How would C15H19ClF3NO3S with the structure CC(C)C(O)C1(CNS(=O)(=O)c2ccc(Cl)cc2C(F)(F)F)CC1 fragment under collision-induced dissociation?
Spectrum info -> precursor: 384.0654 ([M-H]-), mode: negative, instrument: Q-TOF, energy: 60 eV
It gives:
BEGIN PEAKS
178.9887;1.000
193.9995;0.748
77.9658;0.172
194.9814;0.133
111.0007;0.128
64.9709;0.071
79.9578;0.069
68.9966;0.068
173.9927;0.066
174.9761;0.060
63.9625;0.051
174.9654;0.039
173.9965;0.037
257.9630;0.035
208.0362;0.031
71.0499;0.029
201.9762;0.029
68.9999;0.024
END PEAKS
CCS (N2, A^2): 178.5
